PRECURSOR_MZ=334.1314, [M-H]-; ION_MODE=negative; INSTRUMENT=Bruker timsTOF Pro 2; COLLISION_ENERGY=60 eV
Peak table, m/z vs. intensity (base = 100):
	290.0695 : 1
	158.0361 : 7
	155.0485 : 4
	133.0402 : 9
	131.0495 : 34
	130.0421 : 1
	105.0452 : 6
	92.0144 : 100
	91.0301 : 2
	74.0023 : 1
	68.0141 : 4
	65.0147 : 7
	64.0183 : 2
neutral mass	335.1382
precursor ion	C18H16N5O2-
fragments	158.0361 C8H4N3O-, 133.0402 C7H5N2O-, 65.0147 C3HN2-
formula	C18H17N5O2
rdbe	13
groups	amide, benzene ring, furan, pyrazole
smiles	CC(C)n1ncc2cc(NC(=O)c3cc(-c4ccco4)[nH]n3)ccc21
name	5-(furan-2-yl)-N-[1-(propan-2-yl)-1H-indazol-5-yl]-1H-pyrazole-3-carboxamide
